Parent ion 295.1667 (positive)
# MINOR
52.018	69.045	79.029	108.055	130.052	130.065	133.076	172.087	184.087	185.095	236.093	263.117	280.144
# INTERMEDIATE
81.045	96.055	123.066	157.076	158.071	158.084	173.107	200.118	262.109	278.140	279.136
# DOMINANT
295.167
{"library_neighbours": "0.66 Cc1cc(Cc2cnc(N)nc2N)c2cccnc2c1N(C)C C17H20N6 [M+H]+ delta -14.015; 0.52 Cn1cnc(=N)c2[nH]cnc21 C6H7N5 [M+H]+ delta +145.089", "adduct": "[M+H]+", "neutral_mass": "294.1593", "formula": "C16H18N6", "smiles": "CC(C)c1ccc2ncnc(NCc3nccc(N)n3)c2c1", "instrument": "Orbitrap ID-X, MSn scans merged into one pseudo-MS2", "collision_energy": "NCE 20/40/45/60 merged"}
